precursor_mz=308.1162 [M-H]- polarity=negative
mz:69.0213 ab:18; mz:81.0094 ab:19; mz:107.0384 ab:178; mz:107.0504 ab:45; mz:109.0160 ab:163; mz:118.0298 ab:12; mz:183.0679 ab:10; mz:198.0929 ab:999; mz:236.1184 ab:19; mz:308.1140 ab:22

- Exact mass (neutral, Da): 309.1226
- Which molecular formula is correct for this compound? C16H15N5O2
- Identify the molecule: N-[2-(4-methylphenoxy)phenyl]-2-(1H-1,2,3,4-tetrazol-1-yl)acetamide
- Resolved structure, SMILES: Cc1ccc(Oc2ccccc2NC(=O)Cn2cnnn2)cc1
- Which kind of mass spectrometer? Bruker timsTOF Pro 2
- Which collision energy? stepped 20/40/60 eV
- Collision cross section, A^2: 170.5
